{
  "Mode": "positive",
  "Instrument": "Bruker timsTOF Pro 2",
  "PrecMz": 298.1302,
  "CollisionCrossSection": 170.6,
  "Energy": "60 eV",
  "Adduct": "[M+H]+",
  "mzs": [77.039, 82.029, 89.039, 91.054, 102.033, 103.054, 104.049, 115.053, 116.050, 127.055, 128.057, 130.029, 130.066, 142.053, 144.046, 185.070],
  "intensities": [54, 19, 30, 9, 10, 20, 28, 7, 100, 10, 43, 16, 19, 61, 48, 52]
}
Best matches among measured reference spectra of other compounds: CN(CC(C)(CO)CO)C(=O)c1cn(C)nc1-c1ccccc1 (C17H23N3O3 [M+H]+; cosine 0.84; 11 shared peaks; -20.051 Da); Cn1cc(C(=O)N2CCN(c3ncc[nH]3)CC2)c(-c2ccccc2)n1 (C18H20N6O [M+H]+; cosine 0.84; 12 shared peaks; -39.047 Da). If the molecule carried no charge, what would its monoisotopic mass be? 297.1226. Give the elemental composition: C15H15N5O2. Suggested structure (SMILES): CC(NC(=O)c1cn(C)nc1-c1ccccc1)c1ncon1.
